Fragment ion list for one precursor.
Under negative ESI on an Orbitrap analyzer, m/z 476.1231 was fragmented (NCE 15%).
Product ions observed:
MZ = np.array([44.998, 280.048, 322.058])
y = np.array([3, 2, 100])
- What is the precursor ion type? [M+HCOO]-
- Monoisotopic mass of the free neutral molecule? 431.1248
- Parent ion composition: C22H23ClN3O7-
- Identify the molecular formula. C21H22ClN3O5
- What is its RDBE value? 12
- Notes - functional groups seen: amide; lactam; carbamate; benzene ring; aryl chloride
- 2D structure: O=C(CNC(=O)OCc1ccccc1)NCCN1Cc2cc(Cl)ccc2OCC1=O
